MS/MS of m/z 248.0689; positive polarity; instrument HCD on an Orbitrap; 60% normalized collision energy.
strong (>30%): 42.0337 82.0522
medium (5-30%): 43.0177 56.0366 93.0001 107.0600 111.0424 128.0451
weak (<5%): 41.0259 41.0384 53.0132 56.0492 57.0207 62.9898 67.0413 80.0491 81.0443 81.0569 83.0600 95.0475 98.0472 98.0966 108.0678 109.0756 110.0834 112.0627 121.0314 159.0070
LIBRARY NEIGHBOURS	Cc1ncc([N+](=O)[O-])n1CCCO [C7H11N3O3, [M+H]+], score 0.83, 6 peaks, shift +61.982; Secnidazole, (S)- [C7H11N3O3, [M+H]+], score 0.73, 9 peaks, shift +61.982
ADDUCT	[M+H]+
CANDIDATE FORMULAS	C9H6FN7O (-0.7 ppm), C7H15ClFNO5 (-2.7 ppm), C9H14NO5P (+2.7 ppm), C8H13N3O4S (-4.3 ppm), C8H10FN3O5 (+4.8 ppm); 15 CHNOPSFCl formulas within 5 ppm
FORMULA	C8H13N3O4S
RDBE	4
SMILES	[O-][N+](=O)c1cnc(C)n1CCS(=O)(=O)CC
NAME	tinidazole
